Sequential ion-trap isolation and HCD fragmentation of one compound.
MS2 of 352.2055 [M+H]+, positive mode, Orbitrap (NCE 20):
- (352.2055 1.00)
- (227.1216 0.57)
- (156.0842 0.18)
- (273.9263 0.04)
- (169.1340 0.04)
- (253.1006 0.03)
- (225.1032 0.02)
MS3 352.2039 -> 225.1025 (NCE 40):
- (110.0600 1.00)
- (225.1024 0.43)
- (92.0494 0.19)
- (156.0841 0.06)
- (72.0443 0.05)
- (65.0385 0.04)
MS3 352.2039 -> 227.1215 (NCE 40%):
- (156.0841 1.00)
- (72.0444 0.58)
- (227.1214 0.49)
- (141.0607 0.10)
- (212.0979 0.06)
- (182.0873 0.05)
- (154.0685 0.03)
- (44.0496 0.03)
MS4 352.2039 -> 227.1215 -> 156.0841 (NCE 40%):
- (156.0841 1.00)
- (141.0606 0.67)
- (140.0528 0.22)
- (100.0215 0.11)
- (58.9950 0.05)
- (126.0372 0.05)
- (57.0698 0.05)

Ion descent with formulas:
C18H30N3O2S+ -(C7H11NO)-> C11H19N2OS+ -(C3H5NO)-> C8H14NS+
formula: C18H29N3O2S
smiles: CC(C)(C)c1csc(C2CN(C(=O)NC3CCCCC3)CCO2)n1
